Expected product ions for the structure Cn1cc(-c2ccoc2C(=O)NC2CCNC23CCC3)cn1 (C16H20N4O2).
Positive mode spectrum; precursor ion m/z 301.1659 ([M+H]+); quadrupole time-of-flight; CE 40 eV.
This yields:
ABUNDANT (30-100%): [175.0508]
LESS ABUNDANT (5-30%): [82.0661; 110.0971; 119.0612; 134.0246; 192.0778]
LOW ABUNDANCE (0-5%): [147.0559; 160.0272]
CCS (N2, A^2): 174.3
